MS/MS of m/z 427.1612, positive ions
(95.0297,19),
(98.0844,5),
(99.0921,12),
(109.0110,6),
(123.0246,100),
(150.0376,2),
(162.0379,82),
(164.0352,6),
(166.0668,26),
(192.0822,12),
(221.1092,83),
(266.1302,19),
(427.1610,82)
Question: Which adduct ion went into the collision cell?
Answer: [M+H]+
Question: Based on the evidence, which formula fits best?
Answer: C22H23FN4O2S
Question: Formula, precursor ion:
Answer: C22H24FN4O2S+
Question: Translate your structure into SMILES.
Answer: O=C(CN1CCN(C(=O)c2cccc(F)c2)CC1)NCCc1nc2ccccc2s1
Question: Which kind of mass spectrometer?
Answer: Bruker timsTOF Pro 2
Question: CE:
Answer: 20/40/60 eV combined
Question: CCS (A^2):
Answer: 204.0
